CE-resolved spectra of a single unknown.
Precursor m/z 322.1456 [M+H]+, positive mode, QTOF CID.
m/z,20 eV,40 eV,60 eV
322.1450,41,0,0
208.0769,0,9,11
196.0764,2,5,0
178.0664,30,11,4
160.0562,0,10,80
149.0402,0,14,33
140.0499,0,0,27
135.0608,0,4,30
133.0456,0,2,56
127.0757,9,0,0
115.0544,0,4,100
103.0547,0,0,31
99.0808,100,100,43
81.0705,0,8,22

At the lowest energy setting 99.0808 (C6H11O+) is the base peak; at the highest, 115.0544 (C9H7+) is.
fragments: 208.0769 C11H11FNO2+, 178.0664 C10H9FNO+, 160.0562 C10H7FN+, 149.0402 C9H6FO+, 140.0499 C10H6N+, 135.0608 C9H8F+, 133.0456 C9H6F+, 115.0544 C9H7+
formula: C17H20FNO4
smiles: CC1(C(=O)N2CCc3cc(F)c(C(=O)O)cc3C2)CCCOC1
